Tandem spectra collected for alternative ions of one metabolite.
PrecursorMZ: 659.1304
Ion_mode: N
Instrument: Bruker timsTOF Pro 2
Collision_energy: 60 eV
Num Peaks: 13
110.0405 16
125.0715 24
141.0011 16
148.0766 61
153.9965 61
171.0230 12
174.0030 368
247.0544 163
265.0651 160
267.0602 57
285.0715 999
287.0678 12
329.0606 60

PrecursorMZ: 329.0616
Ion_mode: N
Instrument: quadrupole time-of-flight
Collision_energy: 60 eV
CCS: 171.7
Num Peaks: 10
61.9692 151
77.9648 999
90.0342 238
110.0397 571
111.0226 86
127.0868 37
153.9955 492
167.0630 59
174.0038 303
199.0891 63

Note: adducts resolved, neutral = 330.0688 from 659.1304 as [2M-H]-; 330.0689 from 329.0616 as [M-H]-.
FORMULA: C13H15FN2O5S
FRAGMENTS: from the [2M-H]- precursor, 285.0715 C12H14FN2O3S-; 247.0544 C12H11N2O2S-; 174.0030 C6H5FNO2S-; 153.9965 C6H4NO2S-
SMILES: NC(=O)C1CCC(NS(=O)(=O)c2ccc(C(=O)O)cc2F)C1
NAME: rac-4-{[(1R,3S)-3-carbamoylcyclopentyl]sulfamoyl}-3-fluorobenzoic acid
